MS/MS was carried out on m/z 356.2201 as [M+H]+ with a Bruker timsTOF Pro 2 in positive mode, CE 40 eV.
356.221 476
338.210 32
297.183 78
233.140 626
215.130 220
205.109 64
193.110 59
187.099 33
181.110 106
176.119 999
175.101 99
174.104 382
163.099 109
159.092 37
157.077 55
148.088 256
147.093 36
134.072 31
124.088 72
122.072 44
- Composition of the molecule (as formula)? C18H25N7O
- Molecular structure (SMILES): CCc1nccc(NC2CCN(c3nc(C(=O)NC)nc(C)c3C)C2)n1
